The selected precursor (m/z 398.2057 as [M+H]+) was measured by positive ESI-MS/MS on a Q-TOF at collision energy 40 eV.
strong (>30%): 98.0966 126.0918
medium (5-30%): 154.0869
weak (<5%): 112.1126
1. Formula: C20H26F3N3O2
2. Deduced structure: C1CCCCC(=O)N1CC(=O)Nc1cc(C(F)(F)F)ccc1N1CCCCC1
3. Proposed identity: 2-(2-oxoazepan-1-yl)-N-[2-(piperidin-1-yl)-5-(trifluoromethyl)phenyl]acetamide
